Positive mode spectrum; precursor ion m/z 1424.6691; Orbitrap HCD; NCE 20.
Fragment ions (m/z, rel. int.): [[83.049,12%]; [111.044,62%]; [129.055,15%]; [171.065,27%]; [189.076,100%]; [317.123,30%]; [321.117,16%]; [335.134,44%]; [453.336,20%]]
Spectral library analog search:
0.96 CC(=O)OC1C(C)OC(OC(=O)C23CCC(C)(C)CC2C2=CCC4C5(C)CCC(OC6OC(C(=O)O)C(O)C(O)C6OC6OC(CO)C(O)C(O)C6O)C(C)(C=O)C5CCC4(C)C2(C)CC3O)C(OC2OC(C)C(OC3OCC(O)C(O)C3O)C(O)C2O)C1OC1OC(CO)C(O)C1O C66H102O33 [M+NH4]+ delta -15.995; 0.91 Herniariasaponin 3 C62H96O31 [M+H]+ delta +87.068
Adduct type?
[M+NH4]+
Proposed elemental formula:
C66H102O32
Annotate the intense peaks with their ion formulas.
189.076 C8H13O5+; 171.065 C8H11O4+; 129.055 C6H9O3+
Class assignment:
Lipids and lipid-like molecules > Prenol lipids > Terpene glycosides
Natural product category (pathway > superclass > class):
Terpenoids; Triterpenoids; Oleanane triterpenoids
Propose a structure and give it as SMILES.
C1(C)(C)CCC2(C(=O)OC3OC(C)C(OC(C)=O)C(OC4OC(CO)C(O)C4O)C3OC3OC(C)C(OC4OCC(O)C(O)C4O)C(O)C3O)CCC3(C)C(=CCC4C5(C)CCC(OC6OC(C(=O)O)C(O)C(O)C6OC6OC(CO)C(O)C(O)C6O)C(C)(C=O)C5CCC43C)C2C1
The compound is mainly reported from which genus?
Gypsophila
